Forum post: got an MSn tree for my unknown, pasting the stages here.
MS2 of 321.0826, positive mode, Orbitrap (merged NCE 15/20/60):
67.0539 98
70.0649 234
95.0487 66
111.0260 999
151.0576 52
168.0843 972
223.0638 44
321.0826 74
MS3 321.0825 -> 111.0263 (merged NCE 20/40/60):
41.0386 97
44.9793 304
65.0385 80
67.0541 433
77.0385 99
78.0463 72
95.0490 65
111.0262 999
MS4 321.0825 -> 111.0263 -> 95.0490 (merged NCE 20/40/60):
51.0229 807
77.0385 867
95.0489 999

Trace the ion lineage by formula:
C16H18ClN2OS+ -(C10H11ClN2O)-> C6H7S+
1. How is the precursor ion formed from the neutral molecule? [M+H]+
2. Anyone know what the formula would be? C16H17ClN2OS
3. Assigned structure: C(Cc1cccs1)N(C(=O)Nc1ccccc1Cl)C1CC1
